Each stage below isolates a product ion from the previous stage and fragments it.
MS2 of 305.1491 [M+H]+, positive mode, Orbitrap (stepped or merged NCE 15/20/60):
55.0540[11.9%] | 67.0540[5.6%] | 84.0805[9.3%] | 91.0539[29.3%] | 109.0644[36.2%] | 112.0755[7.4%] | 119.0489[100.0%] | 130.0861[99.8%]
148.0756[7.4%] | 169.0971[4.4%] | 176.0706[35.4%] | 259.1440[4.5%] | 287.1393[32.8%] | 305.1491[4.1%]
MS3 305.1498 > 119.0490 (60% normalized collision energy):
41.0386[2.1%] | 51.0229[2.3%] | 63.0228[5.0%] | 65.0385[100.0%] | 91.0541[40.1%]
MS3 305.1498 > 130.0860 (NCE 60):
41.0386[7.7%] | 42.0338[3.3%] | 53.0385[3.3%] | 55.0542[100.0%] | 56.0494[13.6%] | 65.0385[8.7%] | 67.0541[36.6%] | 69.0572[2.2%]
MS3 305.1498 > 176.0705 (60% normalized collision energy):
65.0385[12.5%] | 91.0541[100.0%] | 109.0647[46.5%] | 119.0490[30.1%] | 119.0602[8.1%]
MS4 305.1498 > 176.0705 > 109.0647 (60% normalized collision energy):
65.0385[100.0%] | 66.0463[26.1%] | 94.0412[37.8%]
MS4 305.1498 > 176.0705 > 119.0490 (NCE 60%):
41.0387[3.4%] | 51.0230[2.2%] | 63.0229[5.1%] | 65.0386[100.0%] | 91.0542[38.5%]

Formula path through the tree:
C16H21N2O4+ -(C8H14N2O3)-> C8H7O+
C16H21N2O4+ -(C10H9NO2)-> C6H12NO2+
C16H21N2O4+ -(C6H11NO2)-> C10H10NO2+ -(C3HNO)-> C7H9O+
C16H21N2O4+ -(C6H11NO2)-> C10H10NO2+ -(C2H3NO)-> C8H7O+
Which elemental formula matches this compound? C16H20N2O4
Best-matching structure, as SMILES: Cc1cccc(C(=O)NCC(=O)NCC2(C(=O)O)CCC2)c1
